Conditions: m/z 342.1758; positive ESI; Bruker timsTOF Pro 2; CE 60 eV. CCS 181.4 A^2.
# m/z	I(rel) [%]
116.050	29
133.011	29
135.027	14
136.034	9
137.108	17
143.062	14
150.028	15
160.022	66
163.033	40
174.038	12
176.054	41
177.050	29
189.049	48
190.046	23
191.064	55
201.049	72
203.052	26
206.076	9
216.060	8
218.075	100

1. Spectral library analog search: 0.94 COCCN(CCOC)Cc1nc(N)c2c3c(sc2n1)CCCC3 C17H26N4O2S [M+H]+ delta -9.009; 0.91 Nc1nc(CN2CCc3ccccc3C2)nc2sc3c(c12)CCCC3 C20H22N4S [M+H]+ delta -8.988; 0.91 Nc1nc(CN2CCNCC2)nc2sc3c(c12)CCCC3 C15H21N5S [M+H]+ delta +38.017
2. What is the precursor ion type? [M+H]+
3. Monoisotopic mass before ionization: 341.1674
4. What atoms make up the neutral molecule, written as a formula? C18H23N5S
5. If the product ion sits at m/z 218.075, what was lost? C7H12N2
6. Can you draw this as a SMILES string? CC1(C#N)CCN(Cc2nc(N)c3c4c(sc3n2)CCCC4)CC1
